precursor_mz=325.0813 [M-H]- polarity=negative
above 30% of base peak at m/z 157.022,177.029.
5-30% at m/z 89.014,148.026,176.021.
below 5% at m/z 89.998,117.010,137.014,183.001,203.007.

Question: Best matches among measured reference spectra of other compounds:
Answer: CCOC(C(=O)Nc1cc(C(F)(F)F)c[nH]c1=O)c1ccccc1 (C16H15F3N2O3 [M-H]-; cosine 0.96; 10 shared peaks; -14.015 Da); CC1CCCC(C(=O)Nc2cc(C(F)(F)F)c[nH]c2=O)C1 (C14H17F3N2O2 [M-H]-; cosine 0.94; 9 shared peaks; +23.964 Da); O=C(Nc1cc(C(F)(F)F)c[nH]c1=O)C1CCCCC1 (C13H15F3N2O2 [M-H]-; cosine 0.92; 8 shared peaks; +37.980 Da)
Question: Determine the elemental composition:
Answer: C15H13F3N2O3
Question: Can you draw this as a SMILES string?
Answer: FC(F)(F)c1c[nH]c(=O)c(NC(=O)C(OC)c2ccccc2)c1
Question: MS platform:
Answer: Bruker timsTOF Pro 2
Question: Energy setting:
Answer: 60 eV
Question: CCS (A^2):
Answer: 174.3
